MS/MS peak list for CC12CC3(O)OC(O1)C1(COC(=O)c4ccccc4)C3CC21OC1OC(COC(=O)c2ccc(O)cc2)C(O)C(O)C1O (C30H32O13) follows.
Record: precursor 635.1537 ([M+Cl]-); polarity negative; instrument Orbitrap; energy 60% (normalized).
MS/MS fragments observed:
93.0339   0.23 = C6H5O-, 101.0238   0.06 = C4H5O3-, 121.0288   0.60 = C7H5O2-, 136.0158   0.07 = C7H4O3-, 137.0236   1.00 = C7H5O3-, 148.0517   0.06 = C9H8O2-, 149.0599   0.16 = C9H9O2-, 151.0390   0.06 = C8H7O3-, 165.0553   0.05 = C9H9O3-, 177.0545   0.07 = C10H9O3-, 179.0342   0.13 = C9H7O4-, 281.0651   0.12 = C13H13O7-.
